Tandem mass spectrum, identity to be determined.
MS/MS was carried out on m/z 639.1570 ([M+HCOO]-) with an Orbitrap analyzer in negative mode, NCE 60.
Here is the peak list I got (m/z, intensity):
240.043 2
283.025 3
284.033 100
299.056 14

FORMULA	C27H30O15
NAME	Tectorigenin 7-O-xylosylglucoside
SMILES	COc1c(OC2OC(COC3OCC(O)C(O)C3O)C(O)C(O)C2O)cc2occ(-c3ccc(O)cc3)c(=O)c2c1O
MAIN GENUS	Pueraria
